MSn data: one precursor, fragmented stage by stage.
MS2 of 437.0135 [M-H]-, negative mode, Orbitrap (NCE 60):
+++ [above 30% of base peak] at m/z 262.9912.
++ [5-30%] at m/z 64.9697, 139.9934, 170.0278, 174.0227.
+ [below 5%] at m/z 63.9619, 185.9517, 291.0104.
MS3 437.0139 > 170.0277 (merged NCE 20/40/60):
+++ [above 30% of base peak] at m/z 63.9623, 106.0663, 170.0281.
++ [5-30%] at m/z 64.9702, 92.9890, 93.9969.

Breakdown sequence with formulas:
C19H15Cl2N2O4S- -(C12H7Cl2NO2)-> C7H8NO2S-
- What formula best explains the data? C19H16Cl2N2O4S
- Molecular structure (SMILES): CN(Cc1ccco1)S(=O)(=O)c1ccc(C(=O)Nc2cc(Cl)ccc2Cl)cc1
